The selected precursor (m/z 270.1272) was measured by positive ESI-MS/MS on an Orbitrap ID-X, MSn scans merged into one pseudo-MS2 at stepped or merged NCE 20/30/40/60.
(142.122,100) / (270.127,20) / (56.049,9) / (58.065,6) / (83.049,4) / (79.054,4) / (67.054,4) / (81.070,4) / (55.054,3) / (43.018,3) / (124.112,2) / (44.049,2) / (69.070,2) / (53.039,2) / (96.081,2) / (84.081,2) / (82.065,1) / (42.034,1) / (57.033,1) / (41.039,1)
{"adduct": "[M+H]+", "formula": "C12H19N3O2S", "smiles": "CC(C(=O)Nc1nccs1)N1CCC(CO)CC1"}
